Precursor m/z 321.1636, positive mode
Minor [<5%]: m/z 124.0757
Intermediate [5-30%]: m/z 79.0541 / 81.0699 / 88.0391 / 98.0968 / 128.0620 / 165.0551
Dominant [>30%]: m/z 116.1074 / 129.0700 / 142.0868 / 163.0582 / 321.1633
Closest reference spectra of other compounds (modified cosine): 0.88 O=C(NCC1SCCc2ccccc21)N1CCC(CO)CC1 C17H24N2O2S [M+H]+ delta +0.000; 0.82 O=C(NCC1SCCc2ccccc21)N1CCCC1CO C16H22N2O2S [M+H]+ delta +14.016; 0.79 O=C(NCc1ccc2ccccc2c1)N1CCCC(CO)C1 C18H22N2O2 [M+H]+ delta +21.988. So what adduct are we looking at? [M+H]+. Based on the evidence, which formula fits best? C17H24N2O2S. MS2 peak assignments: 163.0582 C10H11S+, 142.0868 C7H12NO2+, 116.1074 C6H14NO+. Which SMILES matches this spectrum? C1C(CO)CCCN1C(=O)NCC1SCCc2ccccc21. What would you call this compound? N-[(3,4-dihydro-1H-2-benzothiopyran-1-yl)methyl]-3-(hydroxymethyl)piperidine-1-carboxamide. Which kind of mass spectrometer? Bruker timsTOF Pro 2. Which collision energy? 20/40/60 eV combined. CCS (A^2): 175.0.
